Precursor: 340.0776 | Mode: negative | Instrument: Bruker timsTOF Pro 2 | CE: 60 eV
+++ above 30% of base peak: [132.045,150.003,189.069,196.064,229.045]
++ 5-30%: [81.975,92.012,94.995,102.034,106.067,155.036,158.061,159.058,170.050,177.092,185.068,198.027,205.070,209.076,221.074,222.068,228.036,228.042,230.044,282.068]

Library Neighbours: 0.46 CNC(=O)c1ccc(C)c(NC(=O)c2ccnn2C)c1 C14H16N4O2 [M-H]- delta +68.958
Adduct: [M-H]-
Formula: C17H15N3O3S
Fragments: 229.045 C12H9N2OS-; 189.069 C10H9N2O2-; 150.003 C7H4NOS-
Name: 2-(furan-3-yl)-N-[4-methyl-2-(methylcarbamoyl)phenyl]-1,3-thiazole-4-carboxamide
Smiles: c1(C(=O)Nc2ccc(C)cc2C(=O)NC)csc(-c2ccoc2)n1
